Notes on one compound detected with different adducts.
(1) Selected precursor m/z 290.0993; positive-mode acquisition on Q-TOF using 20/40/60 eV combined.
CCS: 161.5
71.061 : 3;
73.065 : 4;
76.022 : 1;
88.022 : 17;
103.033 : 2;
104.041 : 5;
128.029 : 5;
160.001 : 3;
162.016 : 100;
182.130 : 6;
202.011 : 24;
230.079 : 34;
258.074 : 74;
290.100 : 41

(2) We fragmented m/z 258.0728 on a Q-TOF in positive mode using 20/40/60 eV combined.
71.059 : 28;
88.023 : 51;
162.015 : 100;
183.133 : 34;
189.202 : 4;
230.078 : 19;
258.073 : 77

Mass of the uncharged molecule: 289.0920 from 290.0993 as [M+H]+; 289.0917 from 258.0728 as [M+H-CH3OH]+.
1. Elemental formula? C11H19N3O2S2
2. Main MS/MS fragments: from the [M+H-CH3OH]+ precursor, 230.078 C9H16N3S2+, 162.015 C4H8N3S2+
3. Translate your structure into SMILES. COC(=O)C(Sc1nnc(N(C)C)s1)C(C)(C)C
